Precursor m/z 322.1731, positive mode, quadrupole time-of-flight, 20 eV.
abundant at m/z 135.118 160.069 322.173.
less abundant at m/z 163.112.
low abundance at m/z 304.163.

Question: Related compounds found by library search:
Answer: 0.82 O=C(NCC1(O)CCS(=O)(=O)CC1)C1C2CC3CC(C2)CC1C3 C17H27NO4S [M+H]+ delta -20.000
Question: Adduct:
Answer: [M+H]+
Question: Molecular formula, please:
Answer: C17H21F2N3O
Question: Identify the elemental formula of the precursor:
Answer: C17H22F2N3O+
Question: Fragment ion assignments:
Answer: 163.112 C11H15O+; 160.069 C6H8F2N3+
Question: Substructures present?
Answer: amide, pyrimidine
Question: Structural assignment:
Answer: O=C(NCc1nccc(C(F)F)n1)C1C2CC3CC(C2)CC1C3
